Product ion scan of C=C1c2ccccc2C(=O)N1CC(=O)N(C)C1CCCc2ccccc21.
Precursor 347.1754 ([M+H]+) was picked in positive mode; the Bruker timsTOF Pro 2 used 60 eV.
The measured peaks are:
s, over 30%	91.0550,131.0861,158.0611
m, 5 to 30%	116.0605,103.0549,129.0691,131.0499,77.0392,128.0617
w, up to 5%	143.0848
